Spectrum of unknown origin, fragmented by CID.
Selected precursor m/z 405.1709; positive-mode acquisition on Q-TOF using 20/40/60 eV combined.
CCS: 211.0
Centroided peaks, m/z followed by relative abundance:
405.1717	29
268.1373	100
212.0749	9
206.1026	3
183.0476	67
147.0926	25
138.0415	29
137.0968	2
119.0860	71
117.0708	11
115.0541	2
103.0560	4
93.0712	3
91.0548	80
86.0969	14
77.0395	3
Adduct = [M+H]+
Neutral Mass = 404.1631
Precursor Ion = C18H25N6O3S+
Fragments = 268.1373 C14H22NO2S+, 183.0476 C9H11O2S+, 138.0415 C4H4N5O+, 119.0860 C9H11+, 91.0548 C7H7+
Diagnostic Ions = 91.0548 = benzyl/tropylium, 77.0395 = phenyl
Formula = C18H24N6O3S
Rdbe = 10
Groups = sulfonamide; benzene ring
Smiles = CC(C)CC(NS(=O)(=O)c1ccc(C(C)C)cc1)c1nc(-c2nnc[nH]2)no1
